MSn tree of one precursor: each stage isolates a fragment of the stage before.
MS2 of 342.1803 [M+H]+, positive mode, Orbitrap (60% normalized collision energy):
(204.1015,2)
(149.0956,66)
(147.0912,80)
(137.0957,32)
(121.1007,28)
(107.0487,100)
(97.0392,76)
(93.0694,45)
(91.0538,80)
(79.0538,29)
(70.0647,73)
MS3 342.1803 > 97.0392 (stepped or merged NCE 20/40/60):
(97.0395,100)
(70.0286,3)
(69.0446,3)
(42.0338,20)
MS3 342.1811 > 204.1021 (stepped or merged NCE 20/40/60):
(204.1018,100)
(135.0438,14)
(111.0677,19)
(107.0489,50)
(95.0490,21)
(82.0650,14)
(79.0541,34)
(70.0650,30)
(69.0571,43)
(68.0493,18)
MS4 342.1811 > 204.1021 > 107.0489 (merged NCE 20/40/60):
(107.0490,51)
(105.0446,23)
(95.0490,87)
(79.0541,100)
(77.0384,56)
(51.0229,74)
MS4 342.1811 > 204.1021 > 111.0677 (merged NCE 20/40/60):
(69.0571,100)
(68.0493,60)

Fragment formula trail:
C19H24N3O3+ -(C15H19NO2)-> C4H5N2O+
C19H24N3O3+ -(C7H10N2O)-> C12H14NO2+ -(C5H7NO)-> C7H7O+
C19H24N3O3+ -(C7H10N2O)-> C12H14NO2+ -(C6H5O)-> C6H9NO+
{"formula": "C19H23N3O3", "smiles": "CC(C)c1ccc(OCC(=O)N2CCC(Oc3ncccn3)C2)cc1"}
